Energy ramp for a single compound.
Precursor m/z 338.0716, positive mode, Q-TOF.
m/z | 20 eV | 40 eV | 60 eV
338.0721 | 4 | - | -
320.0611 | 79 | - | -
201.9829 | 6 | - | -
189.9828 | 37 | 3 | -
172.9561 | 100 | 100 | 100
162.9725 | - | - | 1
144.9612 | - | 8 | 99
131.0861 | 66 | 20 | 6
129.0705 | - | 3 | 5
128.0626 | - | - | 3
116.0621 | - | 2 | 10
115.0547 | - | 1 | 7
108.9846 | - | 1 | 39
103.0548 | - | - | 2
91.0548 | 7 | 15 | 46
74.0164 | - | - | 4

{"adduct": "[M+H]+", "fragments": "320.0611 C17H16Cl2NO+, 189.9828 C7H6Cl2NO+, 172.9561 C7H3Cl2O+, 144.9612 C6H3Cl2+, 131.0861 C10H11+, 116.0621 C9H8+, 108.9846 C6H2Cl+, 91.0548 C7H7+", "formula": "C17H17Cl2NO2", "smiles": "O=C(NCC(O)CCc1ccccc1)c1c(Cl)cccc1Cl"}
